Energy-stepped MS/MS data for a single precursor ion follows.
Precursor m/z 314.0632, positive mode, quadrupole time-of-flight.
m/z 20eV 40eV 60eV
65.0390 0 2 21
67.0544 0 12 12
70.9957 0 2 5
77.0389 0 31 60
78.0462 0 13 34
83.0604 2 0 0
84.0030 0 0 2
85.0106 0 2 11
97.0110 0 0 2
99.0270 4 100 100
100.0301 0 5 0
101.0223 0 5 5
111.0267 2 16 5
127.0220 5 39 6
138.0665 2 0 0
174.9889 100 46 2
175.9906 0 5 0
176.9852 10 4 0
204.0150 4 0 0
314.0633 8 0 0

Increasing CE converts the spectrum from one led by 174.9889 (C6H7O2S2+) to one led by 99.0270 (C5H7S+).
Question: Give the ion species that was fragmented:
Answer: [M+H]+
Question: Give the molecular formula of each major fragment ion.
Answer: 174.9889 C6H7O2S2+; 111.0267 C6H7S+; 99.0270 C5H7S+; 85.0106 C4H5S+
Question: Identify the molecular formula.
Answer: C12H15N3O3S2
Question: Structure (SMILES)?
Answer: CCc1ccc(S(=O)(=O)NCc2nc(C3CC3)no2)s1
